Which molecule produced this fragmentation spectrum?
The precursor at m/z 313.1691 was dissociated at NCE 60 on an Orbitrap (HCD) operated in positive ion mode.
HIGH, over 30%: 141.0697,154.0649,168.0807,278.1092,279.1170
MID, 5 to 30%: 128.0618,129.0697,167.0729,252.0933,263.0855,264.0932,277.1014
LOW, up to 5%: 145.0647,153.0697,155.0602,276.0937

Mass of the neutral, [M+H]+ basis: 313.1691 - 1.0073 = 312.1618 Da
We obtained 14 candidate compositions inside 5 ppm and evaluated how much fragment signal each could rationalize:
C12H18F2N8 -1.4 ppm, 42%
C22H20N2 -2.6 ppm, 68%
C11H25FN4O3S -4.2 ppm, 36%
Best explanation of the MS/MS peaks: C22H20N2 (-2.6 ppm, RDBE 14).
Candidate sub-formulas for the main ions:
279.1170 C22H15+, loss of H6N2
278.1092 C22H14+, loss of H7N2
168.0807 C12H10N+, loss of C10H11N
167.0729 C12H9N+, loss of C10H12N
154.0649 C11H8N+, loss of C11H13N
153.0697 C12H9+, loss of C10H12N2
141.0697 C11H9+, loss of C11H12N2
129.0697 C10H9+, loss of C12H12N2
128.0618 C10H8+, loss of C12H13N2
For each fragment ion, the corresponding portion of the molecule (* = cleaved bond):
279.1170 *C(c1ccc2ccccc2c1)C(*)c1ccc2ccccc2c1
278.1092 *C(c1ccc2ccccc2c1)C(*)c1ccc2ccccc2c1
Answer: C22H20N2, NC(c1ccc2ccccc2c1)C(N)c1ccc2ccccc2c1
